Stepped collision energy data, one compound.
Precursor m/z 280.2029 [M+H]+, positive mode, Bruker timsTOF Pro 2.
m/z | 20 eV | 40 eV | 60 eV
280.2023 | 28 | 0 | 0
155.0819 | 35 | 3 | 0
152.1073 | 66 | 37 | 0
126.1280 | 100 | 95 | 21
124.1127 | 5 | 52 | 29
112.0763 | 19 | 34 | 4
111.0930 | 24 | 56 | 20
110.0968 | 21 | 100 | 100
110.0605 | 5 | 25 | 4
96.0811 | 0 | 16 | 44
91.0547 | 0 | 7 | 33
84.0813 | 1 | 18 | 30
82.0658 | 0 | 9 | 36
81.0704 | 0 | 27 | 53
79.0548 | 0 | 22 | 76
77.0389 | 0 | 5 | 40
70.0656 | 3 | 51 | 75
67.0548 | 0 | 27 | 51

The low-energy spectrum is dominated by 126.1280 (C8H16N+), the high-energy spectrum by 110.0968 (C7H12N+).
{"formula": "C15H25N3O2", "smiles": "NC(=O)CC1(CNC(=O)N2CCCC(C3CC3)C2)CC1"}
